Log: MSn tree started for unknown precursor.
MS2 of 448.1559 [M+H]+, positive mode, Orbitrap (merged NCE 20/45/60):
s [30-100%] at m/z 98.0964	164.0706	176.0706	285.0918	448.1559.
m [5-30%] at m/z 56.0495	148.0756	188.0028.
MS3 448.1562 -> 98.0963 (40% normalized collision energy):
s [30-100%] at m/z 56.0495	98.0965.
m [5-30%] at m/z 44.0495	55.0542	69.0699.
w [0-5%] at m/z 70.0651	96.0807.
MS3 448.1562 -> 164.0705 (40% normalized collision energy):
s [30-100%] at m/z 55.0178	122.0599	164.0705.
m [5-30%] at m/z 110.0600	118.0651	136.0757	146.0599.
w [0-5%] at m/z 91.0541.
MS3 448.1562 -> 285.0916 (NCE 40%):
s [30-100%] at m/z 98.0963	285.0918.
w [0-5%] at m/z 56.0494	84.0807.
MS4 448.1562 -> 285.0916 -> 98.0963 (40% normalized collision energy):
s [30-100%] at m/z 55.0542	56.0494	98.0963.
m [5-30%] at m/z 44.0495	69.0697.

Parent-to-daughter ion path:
C23H28Cl2N3O2+ -(C17H16Cl2N2O2)-> C6H12N+
C23H28Cl2N3O2+ -(C14H18Cl2N2)-> C9H10NO2+
C23H28Cl2N3O2+ -(C9H9NO2)-> C14H19Cl2N2+ -(C8H7Cl2N)-> C6H12N+
Chemical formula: C23H27Cl2N3O2
Structural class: Piperazines
What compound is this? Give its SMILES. C(CCCN1CCN(c2cccc(Cl)c2Cl)CC1)Oc1ccc2c(c1)NC(=O)CC2
What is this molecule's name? Aripiprazole
